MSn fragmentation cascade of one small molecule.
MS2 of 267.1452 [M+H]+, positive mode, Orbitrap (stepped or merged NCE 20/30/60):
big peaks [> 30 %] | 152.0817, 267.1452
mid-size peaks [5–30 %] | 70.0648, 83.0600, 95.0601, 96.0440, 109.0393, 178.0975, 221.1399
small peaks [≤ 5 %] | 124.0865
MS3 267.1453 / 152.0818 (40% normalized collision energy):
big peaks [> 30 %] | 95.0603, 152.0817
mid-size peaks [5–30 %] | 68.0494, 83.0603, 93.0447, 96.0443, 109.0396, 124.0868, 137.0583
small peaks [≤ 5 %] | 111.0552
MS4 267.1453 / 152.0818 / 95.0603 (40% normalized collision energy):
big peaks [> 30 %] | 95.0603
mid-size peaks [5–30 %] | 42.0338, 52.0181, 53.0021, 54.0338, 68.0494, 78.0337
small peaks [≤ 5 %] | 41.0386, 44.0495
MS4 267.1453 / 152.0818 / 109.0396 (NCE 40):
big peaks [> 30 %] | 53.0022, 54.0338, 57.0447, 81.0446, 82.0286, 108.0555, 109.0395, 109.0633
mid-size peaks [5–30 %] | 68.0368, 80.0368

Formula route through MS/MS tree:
C12H19N4O3+, minus C5H9NO2 gives C7H10N3O+, minus C2H3NO gives C5H7N2+
C12H19N4O3+, minus C5H9NO2 gives C7H10N3O+, minus C2H5N gives C5H5N2O+
Question: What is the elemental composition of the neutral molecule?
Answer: C12H18N4O3
Question: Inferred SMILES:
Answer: c1cnc(N2CCN(C(C)C(=O)O)CC2)nc1OC
